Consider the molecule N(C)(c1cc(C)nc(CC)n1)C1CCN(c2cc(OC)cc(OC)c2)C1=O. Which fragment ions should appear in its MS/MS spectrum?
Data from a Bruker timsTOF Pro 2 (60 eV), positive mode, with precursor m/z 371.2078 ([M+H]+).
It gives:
97.0766|35[C5H9N2+]  121.0768|51[C7H9N2+]  122.0825|33  150.1031|47[C8H12N3+]  152.1191|88[C8H14N3+]  166.0869|27[C9H12NO2+]  176.0713|35[C10H10NO2+]  176.1189|100[C10H14N3+]  178.1344|42[C10H16N3+]  190.1343|41[C11H16N3+]  204.1139|70[C11H14N3O+]  313.1661|58[C17H21N4O2+]
Ion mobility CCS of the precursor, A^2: 198.3
